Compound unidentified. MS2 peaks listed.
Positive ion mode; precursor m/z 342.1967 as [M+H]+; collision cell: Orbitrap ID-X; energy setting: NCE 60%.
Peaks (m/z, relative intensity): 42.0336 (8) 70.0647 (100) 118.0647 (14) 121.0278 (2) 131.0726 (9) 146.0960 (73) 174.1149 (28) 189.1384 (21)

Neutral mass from [M+H]+: 342.1967 - 1.0073 = 341.1894 Da.
Taking C20H24FN3O from the 16 candidates at 5 ppm (-2.7 ppm error, RDBE 10).
Fragment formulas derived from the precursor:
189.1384 C12H17N2+, loss of C8H8FNO
174.1149 C11H14N2+, loss of C9H11FNO
146.0960 C10H12N+, loss of C10H13FN2O
131.0726 C9H9N+, loss of C11H16FN2O
118.0647 C8H8N+, loss of C12H17FN2O
70.0647 C4H8N+, loss of C16H17FN2O
42.0336 C2H4N+, loss of C18H21FN2O
Suggested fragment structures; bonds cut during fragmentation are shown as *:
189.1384 *CN1CCN(c2ccccc2C)CC1
174.1149 *N1CCN(c2ccccc2C)CC1
So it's Cc1ccccc1N1CCN(CCC(=O)Nc2ccc(F)cc2)CC1, which fits C20H24FN3O.
